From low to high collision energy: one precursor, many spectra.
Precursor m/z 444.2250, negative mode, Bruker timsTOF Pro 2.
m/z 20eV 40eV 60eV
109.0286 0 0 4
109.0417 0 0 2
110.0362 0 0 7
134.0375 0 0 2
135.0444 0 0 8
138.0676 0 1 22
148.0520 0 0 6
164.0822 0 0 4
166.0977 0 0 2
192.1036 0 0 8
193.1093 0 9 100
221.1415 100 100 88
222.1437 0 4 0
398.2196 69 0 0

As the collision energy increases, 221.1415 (C11H17N4O-) gives way to 193.1093 (C9H13N4O-) as the dominant ion.
{"adduct": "[M+HCOO]-", "fragments": "398.2196 C21H28N5O3-, 221.1415 C11H17N4O-, 193.1093 C9H13N4O-, 138.0676 C6H8N3O-", "formula": "C21H29N5O3", "smiles": "CCOc1cc(NC2CCN(C(=O)NCc3cc(C)cc(OC)c3)CC2)ncn1"}
